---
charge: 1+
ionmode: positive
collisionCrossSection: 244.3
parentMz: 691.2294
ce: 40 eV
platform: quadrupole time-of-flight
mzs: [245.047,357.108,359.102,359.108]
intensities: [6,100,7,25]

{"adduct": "[2M+Na]+", "neutral_mass": "334.1197", "formula": "C16H19ClN4O2"}
